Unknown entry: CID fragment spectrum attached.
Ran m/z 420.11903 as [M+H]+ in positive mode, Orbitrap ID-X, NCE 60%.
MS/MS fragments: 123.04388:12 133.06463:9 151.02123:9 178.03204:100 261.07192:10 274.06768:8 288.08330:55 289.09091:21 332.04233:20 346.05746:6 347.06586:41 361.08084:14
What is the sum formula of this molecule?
C20H19F2N3O3S
What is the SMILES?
CNC(=O)CSc1ncc(-c2ccc(OC)cc2)n1-c1ccc(OC(F)F)cc1
